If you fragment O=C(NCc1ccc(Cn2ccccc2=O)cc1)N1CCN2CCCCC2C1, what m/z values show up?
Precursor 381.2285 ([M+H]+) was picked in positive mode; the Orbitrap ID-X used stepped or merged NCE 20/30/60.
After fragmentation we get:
strong (>30%): 141.138 [C8H17N2+]
medium (5-30%): 139.123 [C8H15N2+] 98.096 [C6H12N+]
